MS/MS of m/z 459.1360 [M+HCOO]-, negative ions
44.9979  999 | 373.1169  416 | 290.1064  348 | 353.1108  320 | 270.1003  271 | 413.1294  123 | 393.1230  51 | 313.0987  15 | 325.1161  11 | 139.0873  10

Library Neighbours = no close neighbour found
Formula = C17H20F6N2O3
Precursor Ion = C18H21F6N2O5-
Fragments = 413.1294 C17H19F6N2O3-, 393.1230 C17H18F5N2O3-, 373.1169 C17H17F4N2O3-, 353.1108 C17H16F3N2O3-
Class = Benzene and substituted derivatives / Benzoic acids and derivatives
Smiles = O=C(NCC1CCCCN1)c1cc(OCC(F)(F)F)ccc1OCC(F)(F)F
Name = flecainide
Instrument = Orbitrap ID-X
Collision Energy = NCE 20
